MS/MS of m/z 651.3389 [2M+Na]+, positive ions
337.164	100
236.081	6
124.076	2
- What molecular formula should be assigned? C17H22N4O2
- Can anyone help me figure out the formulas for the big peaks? 337.164 C17H22N4NaO2+, 236.081 C14H10N3O+
- Give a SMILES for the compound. O=C(NCCc1ccn(-c2ccccc2)n1)N1CCCC(O)C1
- Instrument: Bruker timsTOF Pro 2
- Which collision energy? 60 eV
- CCS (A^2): 235.7
